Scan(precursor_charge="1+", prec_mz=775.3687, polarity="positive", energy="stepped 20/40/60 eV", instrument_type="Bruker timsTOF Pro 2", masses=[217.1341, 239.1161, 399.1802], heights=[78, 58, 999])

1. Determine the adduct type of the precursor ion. [2M+Na]+
2. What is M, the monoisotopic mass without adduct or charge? 376.1899
3. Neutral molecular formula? C22H24N4O2
4. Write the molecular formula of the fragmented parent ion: C44H48N8NaO4+
5. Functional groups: amide, tertiary amine, benzene ring, piperidine
6. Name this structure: 1-{[3-(2-methylphenyl)-1,2,4-oxadiazol-5-yl]methyl}-N-phenylpiperidine-3-carboxamide
7. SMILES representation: Cc1ccccc1-c1noc(CN2CCCC(C(=O)Nc3ccccc3)C2)n1
